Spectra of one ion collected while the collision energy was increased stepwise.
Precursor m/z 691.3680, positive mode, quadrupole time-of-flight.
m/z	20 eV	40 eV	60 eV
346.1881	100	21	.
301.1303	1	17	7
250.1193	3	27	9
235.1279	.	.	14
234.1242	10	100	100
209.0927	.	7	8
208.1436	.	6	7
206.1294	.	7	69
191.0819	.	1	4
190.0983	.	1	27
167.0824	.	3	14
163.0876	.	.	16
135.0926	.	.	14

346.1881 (C17H24N5O3+) is most intense at low collision energy but is overtaken by 234.1242 (C12H16N3O2+) at high collision energy.
Ionization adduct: [2M+H]+. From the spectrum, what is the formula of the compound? C17H23N5O3. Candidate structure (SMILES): Cn1ncc(C2C(C(=O)Nc3c(C)noc3C)CC(=O)N2CC)c1C.
